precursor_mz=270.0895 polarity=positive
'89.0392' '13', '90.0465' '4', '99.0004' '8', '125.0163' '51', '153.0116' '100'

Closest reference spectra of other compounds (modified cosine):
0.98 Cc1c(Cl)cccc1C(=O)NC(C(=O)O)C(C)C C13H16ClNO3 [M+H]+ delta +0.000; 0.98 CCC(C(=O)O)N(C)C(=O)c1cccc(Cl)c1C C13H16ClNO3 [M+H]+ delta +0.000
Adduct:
[M+H]+
Give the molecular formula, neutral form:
C13H16ClNO3
Which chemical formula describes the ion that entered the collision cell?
C13H17ClNO3+
Main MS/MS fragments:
153.0116 C8H6ClO+, 125.0163 C7H6Cl+, 90.0465 C7H6+, 89.0392 C7H5+
Please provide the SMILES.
CCCN(CC(=O)O)C(=O)c1ccc(Cl)c(C)c1
Instrument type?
Bruker timsTOF Pro 2
Which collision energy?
20/40/60 eV combined
CCS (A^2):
160.7
